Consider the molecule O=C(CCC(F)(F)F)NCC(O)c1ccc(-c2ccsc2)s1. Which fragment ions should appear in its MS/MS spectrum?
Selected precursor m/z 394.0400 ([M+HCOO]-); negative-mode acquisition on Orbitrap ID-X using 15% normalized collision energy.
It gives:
MZ	Abundance
44.9976	200
142.0298	146
162.0359	357
182.0420	1000
328.0263	234
348.0322	748
